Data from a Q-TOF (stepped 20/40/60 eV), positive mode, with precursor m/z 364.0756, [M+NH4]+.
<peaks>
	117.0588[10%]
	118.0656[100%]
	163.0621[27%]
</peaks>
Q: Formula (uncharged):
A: C16H11FN2O4S
Q: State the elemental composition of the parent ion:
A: C16H15FN3O4S+
Q: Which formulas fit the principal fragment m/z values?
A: 163.0621 C9H9NO2+, 118.0656 C8H8N+
Q: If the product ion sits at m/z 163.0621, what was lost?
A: C7H6FN2O2S
Q: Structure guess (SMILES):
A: N#Cc1ccc(S(=O)(=O)N2c3ccccc3CC2C(=O)O)cc1F
